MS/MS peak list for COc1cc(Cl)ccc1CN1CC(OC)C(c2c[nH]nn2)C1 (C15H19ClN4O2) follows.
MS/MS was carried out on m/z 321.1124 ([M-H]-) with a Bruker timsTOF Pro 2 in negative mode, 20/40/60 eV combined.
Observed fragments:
321.1128 / 999 C15H18ClN4O2-
289.0858 / 870 C14H14ClN4O-
141.0164 / 111
140.0022 / 147
107.0502 / 494 C7H7O-
CCS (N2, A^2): 179.1
